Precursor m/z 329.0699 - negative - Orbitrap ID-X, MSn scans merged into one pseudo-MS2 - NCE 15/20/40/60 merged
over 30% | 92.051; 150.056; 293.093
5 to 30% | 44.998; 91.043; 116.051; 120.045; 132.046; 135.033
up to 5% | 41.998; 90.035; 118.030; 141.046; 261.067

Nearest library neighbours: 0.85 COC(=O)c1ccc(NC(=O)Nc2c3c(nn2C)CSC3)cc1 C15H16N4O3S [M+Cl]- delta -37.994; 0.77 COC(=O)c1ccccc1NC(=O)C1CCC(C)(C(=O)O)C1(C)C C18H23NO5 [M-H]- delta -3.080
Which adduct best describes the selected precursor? [M+Cl]-
Exact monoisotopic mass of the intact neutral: 294.1004
What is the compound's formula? C17H14N2O3
Annotated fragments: 293.093 C17H13N2O3-, 150.056 C8H8NO2-, 132.046 C8H6NO-, 120.045 C7H6NO-, 116.051 C8H6N-, 92.051 C6H6N-, 91.043 C6H5N-, 44.998 CHO2-
Losses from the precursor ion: ClH (hydrogen chloride) to 293.093
Substructure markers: 41.998 = cyanate
Top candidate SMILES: c1cccc2[nH]cc(C(=O)Nc3ccccc3C(=O)OC)c12
What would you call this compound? Cephalandole B
